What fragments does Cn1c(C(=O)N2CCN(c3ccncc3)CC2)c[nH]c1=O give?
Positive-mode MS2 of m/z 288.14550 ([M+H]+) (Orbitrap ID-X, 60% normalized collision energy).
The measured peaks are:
ions <- data.frame(mz = c(42.03381, 56.04937, 70.06496, 80.04931, 93.05715, 94.06496, 95.06021, 107.06023, 121.07589, 125.03440, 150.06616, 164.11817),
  intensity = c(30, 24, 33, 18, 50, 24, 33, 52, 100, 60, 23, 47))
